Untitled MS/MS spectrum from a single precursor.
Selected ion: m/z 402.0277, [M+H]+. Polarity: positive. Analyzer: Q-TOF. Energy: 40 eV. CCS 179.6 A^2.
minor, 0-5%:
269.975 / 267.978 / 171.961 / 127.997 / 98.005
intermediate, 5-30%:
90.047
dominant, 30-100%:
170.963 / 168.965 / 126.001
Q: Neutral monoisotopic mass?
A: 401.0197
Q: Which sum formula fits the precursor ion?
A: C18H17BrN3OS+
Q: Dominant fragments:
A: 168.965 C7H6Br+, 126.001 C5H4NOS+, 90.047 C7H6+
Q: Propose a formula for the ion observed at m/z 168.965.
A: C7H6Br+
Q: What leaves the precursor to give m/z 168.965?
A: C11H11N3OS
Q: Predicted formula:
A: C18H16BrN3OS
Q: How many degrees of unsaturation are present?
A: 12
Q: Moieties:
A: amide, benzene ring, pyridine, thiazole, aryl bromide
Q: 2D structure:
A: c1(Br)ccc(CN(Cc2ccccn2)C(=O)c2scnc2C)cc1
